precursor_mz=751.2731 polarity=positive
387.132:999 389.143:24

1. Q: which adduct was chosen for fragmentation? [2M+Na]+
2. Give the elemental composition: C21H20N2O4
3. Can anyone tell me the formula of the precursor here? C42H40N4NaO8+
4. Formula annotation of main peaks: 387.132 C21H20N2NaO4+
5. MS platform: Bruker timsTOF Pro 2
6. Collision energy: 60 eV
7. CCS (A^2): 259.3
